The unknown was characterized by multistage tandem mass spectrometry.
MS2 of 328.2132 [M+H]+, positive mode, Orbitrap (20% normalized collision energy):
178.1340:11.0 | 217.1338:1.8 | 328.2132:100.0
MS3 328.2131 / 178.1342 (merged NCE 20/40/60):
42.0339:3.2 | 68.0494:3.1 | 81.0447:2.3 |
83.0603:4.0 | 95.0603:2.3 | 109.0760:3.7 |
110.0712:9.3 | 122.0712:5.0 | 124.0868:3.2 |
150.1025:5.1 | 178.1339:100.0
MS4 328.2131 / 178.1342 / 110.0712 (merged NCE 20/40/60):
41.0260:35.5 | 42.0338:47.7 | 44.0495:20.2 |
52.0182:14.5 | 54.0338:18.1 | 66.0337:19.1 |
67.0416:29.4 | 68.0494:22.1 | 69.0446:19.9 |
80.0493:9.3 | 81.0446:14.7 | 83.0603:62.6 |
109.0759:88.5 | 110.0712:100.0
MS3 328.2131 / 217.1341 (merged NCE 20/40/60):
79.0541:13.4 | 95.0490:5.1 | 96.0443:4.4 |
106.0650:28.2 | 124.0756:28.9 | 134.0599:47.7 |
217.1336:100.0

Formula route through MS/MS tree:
C18H26N5O+, minus C8H10N2O gives C10H16N3+, minus C5H8 gives C5H8N3+
C18H26N5O+, minus C5H9N3 gives C13H17N2O+
formula	C18H25N5O
smiles	CCc1cncc(C(=O)NC2CCCN(c3cc(C)nn3C)C2)c1
